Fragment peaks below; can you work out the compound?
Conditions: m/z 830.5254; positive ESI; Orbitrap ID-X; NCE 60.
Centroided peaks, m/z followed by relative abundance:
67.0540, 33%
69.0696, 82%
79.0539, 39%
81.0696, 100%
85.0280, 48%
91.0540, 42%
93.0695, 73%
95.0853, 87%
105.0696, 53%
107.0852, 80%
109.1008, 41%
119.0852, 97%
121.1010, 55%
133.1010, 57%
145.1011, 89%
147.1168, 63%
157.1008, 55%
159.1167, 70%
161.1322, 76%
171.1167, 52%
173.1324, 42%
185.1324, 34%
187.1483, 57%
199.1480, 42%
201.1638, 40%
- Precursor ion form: [M+NH4]+
- What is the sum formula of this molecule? C43H72O14
- Deduced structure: COC1C=C2C(CCC(OC3OC(CO)C(O)C(O)C3O)C2(C)C)C2(C)CCC3(C)C(C(C)C(O)C(C=C(C)C)OC4OC(CO)C(O)C(O)C4O)CCC3(C)C12
- Proper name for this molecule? Karaviloside V
